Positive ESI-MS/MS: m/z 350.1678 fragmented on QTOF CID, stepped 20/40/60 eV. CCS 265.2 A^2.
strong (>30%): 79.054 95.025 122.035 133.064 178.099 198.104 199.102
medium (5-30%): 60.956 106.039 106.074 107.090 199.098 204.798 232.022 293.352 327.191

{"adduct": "[M+H]+", "neutral_mass": "349.1602", "formula": "C18H21F2N3O2", "fragments": "133.064 C9H9O+; 79.054 C6H7+", "smiles": "Cc1ccc2c(c1)C(NC(=O)c1nn(CC(C)C)cc1C(F)F)CO2"}
